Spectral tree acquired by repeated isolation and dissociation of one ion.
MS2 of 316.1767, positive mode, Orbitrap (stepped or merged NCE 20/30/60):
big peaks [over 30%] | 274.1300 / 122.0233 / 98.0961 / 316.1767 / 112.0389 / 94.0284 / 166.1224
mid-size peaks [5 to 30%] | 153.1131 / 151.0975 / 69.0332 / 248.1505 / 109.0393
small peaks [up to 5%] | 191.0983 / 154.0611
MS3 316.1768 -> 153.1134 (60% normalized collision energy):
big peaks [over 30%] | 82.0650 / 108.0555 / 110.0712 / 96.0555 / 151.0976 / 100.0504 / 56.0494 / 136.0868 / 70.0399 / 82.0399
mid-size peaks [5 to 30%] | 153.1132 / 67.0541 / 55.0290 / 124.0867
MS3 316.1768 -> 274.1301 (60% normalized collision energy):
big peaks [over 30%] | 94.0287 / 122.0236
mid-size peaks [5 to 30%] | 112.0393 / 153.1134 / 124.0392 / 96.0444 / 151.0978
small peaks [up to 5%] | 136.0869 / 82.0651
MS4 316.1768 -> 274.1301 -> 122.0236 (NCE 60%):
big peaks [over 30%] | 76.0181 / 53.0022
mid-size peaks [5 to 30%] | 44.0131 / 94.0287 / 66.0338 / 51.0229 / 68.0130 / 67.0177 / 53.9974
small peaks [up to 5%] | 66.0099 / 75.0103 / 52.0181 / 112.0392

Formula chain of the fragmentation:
C16H22N5O2+ -(C9H9NO2)-> C7H13N4+
C16H22N5O2+ -(C3H6)-> C13H16N5O2+ -(C7H12N4)-> C6H4NO2+
What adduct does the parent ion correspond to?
[M+H]+
Candidate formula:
C16H21N5O2
What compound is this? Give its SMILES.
CC(C)n1cnnc1C1CCN(C(=O)c2cncc(O)c2)CC1
